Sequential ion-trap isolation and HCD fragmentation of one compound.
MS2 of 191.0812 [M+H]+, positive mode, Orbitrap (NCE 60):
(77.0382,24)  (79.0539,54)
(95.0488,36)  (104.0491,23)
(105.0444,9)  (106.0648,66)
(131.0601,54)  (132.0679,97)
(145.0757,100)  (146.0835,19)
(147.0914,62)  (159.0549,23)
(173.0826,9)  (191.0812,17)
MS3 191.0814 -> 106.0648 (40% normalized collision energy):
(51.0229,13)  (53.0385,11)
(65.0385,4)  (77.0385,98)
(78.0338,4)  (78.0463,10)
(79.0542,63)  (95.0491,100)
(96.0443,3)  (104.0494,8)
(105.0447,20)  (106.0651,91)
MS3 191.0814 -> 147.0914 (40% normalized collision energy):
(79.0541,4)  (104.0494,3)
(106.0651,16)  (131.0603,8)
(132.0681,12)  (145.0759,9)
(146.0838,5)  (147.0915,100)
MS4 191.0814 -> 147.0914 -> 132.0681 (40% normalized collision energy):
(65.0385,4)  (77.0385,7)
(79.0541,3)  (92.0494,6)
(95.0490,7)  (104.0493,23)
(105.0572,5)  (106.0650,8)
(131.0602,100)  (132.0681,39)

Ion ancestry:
C10H11N2O2+ -(CO2)-> C9H11N2+ -(CH3)-> C8H8N2+
Formula	C10H10N2O2
Smiles	Cc1nc2cc(C(=O)O)ccc2n1C
